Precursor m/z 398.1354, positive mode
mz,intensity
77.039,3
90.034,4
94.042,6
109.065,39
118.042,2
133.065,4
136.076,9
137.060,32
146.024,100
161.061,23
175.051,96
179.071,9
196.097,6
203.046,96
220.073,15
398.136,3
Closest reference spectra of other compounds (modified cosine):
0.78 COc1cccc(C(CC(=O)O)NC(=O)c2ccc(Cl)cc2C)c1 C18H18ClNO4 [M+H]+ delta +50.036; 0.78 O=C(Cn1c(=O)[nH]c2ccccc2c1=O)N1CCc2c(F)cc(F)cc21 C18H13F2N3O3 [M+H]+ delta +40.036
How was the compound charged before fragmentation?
[M+H]+
MolecularFormula:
C20H19N3O6
Formula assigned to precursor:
C20H20N3O6+
Marker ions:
77.039 = phenyl
Can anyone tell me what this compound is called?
3-[2-(2,4-dioxo-1,2,3,4-tetrahydroquinazolin-3-yl)acetamido]-3-(3-methoxyphenyl)propanoic acid
Propose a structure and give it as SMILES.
COc1cccc(C(CC(=O)O)NC(=O)Cn2c(=O)[nH]c3ccccc3c2=O)c1
Which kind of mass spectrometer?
Bruker timsTOF Pro 2
Energy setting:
stepped 20/40/60 eV
CCS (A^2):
193.1
